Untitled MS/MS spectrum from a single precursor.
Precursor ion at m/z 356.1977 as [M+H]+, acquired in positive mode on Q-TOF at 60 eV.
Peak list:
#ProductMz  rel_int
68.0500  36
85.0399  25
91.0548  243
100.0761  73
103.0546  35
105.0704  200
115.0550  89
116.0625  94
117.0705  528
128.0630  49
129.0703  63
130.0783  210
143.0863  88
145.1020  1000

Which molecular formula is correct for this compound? C20H25N3O3
Assigned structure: COC1CC(c2nnc(C)o2)N(C(=O)C2(C)CCCc3ccccc32)C1
